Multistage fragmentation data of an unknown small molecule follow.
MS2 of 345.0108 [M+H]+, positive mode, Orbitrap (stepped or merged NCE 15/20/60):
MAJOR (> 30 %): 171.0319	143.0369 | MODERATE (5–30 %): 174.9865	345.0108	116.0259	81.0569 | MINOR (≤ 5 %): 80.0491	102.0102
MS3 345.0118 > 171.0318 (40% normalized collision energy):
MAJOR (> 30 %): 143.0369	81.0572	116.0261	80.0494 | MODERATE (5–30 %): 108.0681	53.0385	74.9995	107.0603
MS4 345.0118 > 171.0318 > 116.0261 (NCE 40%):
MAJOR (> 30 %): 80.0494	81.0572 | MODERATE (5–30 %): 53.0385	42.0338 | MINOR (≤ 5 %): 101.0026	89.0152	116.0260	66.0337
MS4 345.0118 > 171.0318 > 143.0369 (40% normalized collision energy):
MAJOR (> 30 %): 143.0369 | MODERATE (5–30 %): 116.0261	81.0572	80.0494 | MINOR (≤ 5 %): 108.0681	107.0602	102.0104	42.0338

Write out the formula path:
C12H15BrClN4O+ -(C5H7BrN2)-> C7H8ClN2O+ -(C2HNO)-> C5H7ClN+
C12H15BrClN4O+ -(C5H7BrN2)-> C7H8ClN2O+ -(CO)-> C6H8ClN2+
Formula	C12H14BrClN4O
Name	4-bromo-1-[(4-chloro-3,5-dimethyl-1H-pyrazol-1-yl)acetyl]-3,5-dimethyl-1H-pyrazole
Smiles	Cc1nn(CC(=O)n2nc(C)c(Br)c2C)c(C)c1Cl
